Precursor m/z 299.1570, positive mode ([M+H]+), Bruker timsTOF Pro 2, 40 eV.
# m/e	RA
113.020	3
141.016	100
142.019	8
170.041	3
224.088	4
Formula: C15H20F2N2O2
Smiles: NCCCOC1CCN(C(=O)c2ccc(F)cc2F)CC1
